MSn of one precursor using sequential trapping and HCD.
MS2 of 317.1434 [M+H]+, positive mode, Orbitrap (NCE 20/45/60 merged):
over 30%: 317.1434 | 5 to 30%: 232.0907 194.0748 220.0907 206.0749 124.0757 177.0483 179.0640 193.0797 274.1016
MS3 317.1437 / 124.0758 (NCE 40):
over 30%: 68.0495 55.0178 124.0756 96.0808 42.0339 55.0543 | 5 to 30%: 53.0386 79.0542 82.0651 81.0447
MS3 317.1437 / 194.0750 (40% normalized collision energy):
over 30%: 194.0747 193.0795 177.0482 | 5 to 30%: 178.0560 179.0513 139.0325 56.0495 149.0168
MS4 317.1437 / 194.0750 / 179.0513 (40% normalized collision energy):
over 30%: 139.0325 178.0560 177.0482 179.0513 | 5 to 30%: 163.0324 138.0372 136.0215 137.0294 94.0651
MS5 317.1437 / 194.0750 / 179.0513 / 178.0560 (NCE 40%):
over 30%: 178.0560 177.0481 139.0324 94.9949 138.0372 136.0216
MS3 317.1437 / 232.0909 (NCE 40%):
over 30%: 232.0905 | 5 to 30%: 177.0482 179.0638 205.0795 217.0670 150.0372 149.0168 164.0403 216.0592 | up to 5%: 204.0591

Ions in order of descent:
C16H21N4OS+, minus C9H11N3S gives C7H10NO+
C16H21N4OS+, minus C7H9NO gives C9H12N3S+, minus CH3 gives C8H9N3S+
C16H21N4OS+, minus C4H7NO gives C12H14N3S+
Formula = C16H20N4OS
Smiles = CCc1nc(N2CCN3C(=O)CCC3C2)c2scc(C)c2n1
